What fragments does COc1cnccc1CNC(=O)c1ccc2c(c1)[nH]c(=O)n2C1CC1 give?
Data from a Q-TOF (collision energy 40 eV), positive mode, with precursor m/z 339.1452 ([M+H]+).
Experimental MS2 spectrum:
over 30% at m/z 201.0672.
5 to 30% at m/z 123.0568 / 173.0721 / 339.1460.
up to 5% at m/z 137.0718 / 138.0796 / 161.0356.
